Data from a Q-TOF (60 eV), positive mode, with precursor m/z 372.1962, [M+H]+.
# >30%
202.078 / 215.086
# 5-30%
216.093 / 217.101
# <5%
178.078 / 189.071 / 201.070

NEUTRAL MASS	371.1885
PRECURSOR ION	C25H26NO2+
FRAGMENTS	217.101 C17H13+; 216.093 C17H12+; 215.086 C17H11+
FORMULA	C25H25NO2
RDBE	14
GROUPS	amide, benzene ring
SMILES	O=C(NC(c1ccccc1)c1cccc2ccccc12)C1CC12CCOCC2
